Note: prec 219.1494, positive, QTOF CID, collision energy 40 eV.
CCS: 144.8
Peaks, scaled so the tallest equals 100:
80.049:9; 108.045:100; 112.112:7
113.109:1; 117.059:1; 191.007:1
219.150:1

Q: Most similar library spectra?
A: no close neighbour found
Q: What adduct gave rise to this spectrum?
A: [M+H-CH3OH]+
Q: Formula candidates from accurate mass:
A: C14H22N2O2 (+0.8 ppm), C11H23FN2O3 (-3.7 ppm), C12H27O3P (-5.8 ppm), C13H27ClO2 (-6.5 ppm), C7H19FN8O (+7.0 ppm); 7 CHNOPSFCl formulas within 10 ppm
Q: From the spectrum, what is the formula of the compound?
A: C14H22N2O2
Q: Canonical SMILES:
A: COCC1CCCCN(C(=O)c2[nH]ccc2C)C1
Q: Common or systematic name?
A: 3-(methoxymethyl)-1-(3-methyl-1H-pyrrole-2-carbonyl)azepane
